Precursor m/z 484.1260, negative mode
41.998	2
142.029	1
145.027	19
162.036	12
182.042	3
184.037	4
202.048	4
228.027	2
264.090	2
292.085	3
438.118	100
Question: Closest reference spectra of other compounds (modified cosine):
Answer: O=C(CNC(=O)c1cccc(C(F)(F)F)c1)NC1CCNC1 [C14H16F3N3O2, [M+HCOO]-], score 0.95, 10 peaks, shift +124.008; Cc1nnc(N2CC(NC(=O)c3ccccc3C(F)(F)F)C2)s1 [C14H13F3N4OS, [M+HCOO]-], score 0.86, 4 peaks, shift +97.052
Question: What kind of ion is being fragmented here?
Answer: [M+HCOO]-
Question: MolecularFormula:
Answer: C21H21ClF3N3O2
Question: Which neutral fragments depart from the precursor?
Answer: CH2O2 (formic acid from the adduct) to 438.118
Question: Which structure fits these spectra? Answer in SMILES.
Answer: O=C(CNC(=O)c1cccc(C(F)(F)F)c1)NC1CCN(Cc2ccc(Cl)cc2)C1
Question: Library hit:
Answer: CCR2 antagonist 4
Question: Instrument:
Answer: Orbitrap ID-X
Question: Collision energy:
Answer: stepped or merged NCE 15/20/60
